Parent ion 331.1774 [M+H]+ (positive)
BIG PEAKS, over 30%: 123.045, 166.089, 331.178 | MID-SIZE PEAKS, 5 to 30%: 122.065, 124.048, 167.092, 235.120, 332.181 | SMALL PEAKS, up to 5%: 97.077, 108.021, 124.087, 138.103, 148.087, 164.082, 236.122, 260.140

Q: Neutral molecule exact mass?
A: 330.1692
Q: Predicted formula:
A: C17H22N4O3
Q: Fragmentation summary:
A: 235.120 C11H15N4O2+, 164.082 C8H10N3O+, 138.103 C7H12N3+, 124.087 C6H10N3+, 123.045 C7H7O2+
Q: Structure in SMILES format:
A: CCc1ccc(C(=O)N2CCOC(c3ccnc(N(C)C)n3)C2)o1
Q: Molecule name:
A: 4-[4-(5-ethylfuran-2-carbonyl)morpholin-2-yl]-N,N-dimethylpyrimidin-2-amine
Q: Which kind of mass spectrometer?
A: Bruker timsTOF Pro 2
Q: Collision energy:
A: stepped 20/40/60 eV
Q: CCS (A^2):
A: 181.3
